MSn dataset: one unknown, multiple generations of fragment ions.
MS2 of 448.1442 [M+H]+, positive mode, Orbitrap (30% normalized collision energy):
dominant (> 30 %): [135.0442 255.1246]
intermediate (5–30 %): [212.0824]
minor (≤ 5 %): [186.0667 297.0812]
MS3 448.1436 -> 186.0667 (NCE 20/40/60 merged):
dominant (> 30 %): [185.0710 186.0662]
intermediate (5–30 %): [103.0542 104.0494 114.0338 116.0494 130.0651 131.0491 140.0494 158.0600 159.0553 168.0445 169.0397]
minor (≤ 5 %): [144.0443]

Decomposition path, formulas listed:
C23H22N5O3S+ -(C13H14N2O2S)-> C10H8N3O+
- What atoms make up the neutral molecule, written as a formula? C23H21N5O3S
- What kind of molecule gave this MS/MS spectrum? Diazinanes / Piperazines
- Name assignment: Amuvatinib
- Write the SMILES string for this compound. S=C(NCc1ccc2c(c1)OCO2)N1CCN(c2ncnc3c2oc2ccccc23)CC1
